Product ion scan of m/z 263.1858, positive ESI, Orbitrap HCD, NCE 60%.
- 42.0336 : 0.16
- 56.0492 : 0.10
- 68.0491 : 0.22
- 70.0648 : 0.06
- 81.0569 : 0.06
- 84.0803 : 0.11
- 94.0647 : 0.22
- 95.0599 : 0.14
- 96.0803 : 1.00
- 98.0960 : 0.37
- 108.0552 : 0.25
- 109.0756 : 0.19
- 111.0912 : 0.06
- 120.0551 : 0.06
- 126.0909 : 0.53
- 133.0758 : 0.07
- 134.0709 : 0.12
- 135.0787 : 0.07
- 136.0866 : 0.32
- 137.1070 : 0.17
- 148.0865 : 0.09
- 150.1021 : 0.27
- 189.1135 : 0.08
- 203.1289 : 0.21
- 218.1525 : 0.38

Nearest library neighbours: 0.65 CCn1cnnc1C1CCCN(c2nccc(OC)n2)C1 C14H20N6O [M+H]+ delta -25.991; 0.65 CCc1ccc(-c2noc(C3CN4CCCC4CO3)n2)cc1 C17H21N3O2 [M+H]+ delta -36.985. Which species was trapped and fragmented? [M+H]+. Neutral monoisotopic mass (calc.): 262.1794. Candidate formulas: C14H30S2 (-1.4 ppm), C13H26O5 (+1.9 ppm), C7H19FN10 (+2.7 ppm), C14H22N4O (-3.2 ppm). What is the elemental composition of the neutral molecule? C14H22N4O. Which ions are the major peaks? 218.1525 C12H18N4+; 150.1021 C8H12N3+; 136.0866 C7H10N3+; 126.0909 C7H12NO+; 108.0552 C5H6N3+; 98.0960 C6H12N+; 96.0803 C6H10N+; 68.0491 C4H6N+. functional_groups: tertiary amine; pyridine; piperazine. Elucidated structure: CC1CN(C2COC2)CC(C)N1c1ccc(N)nc1.
